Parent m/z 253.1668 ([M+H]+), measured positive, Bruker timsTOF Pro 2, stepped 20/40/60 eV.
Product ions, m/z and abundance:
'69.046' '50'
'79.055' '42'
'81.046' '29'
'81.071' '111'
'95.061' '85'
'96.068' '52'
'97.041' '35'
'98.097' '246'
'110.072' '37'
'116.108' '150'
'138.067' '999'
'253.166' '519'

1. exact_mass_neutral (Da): 252.1586
2. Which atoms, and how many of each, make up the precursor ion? C12H21N4O2+
3. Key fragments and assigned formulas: 138.067 C6H8N3O+, 116.108 C6H14NO+, 98.097 C6H12N+
4. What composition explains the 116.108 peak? C6H14NO+
5. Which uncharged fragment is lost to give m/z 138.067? C6H13NO
6. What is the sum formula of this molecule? C12H20N4O2
7. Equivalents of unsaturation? 5
8. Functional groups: alcohol; urea; pyrazole
9. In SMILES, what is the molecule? Cc1nn(C)cc1NC(=O)NC1CCCCC1O
